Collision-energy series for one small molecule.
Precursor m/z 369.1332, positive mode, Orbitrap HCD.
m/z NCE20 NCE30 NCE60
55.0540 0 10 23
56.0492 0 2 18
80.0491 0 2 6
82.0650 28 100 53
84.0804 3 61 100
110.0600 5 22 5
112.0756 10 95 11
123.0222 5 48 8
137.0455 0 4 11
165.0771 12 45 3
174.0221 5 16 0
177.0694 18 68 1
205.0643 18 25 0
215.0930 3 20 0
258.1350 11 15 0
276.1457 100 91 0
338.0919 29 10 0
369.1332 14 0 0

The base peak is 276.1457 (C13H18N5O2+) when the collision energy is low and 84.0804 (C5H10N+) when it is high.
Adduct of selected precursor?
[M+H]+
Neutral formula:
C14H20N6O4S
Enter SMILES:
CCOc1cnc(-c2noc(C3CCN(S(=O)(=O)NC)CC3)n2)cn1
